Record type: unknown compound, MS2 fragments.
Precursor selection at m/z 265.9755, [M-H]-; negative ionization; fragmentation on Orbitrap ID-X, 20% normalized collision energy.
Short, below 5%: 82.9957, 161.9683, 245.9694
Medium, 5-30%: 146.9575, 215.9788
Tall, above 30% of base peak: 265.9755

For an [M-H]- ion, the uncharged species has mass 265.9755 + 1.0073 = 266.9828 Da.
Considering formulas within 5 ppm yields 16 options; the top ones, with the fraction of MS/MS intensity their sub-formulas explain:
C7H3F2NO8 +0.4 ppm, 22%
C10H6Cl2F3N -0.6 ppm, 52%
C11H6FNO2S2 +1.4 ppm, 39%
C8H7F2NO3S2 -2.9 ppm, 100%
C6HF4N5OS -3.8 ppm, 52%
In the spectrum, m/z 146.9575 is attributed to C4H3O2S2- from C8H7F2NO3S2, which C10H6Cl2F3N cannot reproduce.
Formula C8H7F2NO3S2 matches the most product ion signal (-2.9 ppm, 5 rings plus double bonds).
Working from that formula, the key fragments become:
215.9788 C7H6NO3S2-, loss of CF2
161.9683 C4H4NO2S2-, loss of C4H2F2O
146.9575 C4H3O2S2-, loss of C4H3F2NO
These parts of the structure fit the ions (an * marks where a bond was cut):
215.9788 *CC(*)C(=O)NS(=O)(=O)c1cccs1
161.9683 *NS(=O)(=O)c1cccs1
146.9575 *S(=O)(=O)c1cccs1
These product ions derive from O=C(NS(=O)(=O)c1cccs1)C1CC1(F)F, molecular formula C8H7F2NO3S2.
